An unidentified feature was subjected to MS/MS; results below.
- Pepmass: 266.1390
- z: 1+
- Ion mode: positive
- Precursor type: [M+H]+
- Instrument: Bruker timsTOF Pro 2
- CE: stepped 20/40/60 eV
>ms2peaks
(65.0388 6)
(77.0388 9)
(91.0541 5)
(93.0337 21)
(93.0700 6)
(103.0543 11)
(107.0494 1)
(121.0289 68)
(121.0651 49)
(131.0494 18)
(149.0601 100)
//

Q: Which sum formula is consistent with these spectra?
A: C14H19NO4
Q: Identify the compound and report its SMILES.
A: CCOc1ccccc1C(=O)NC(C(=O)O)C(C)C
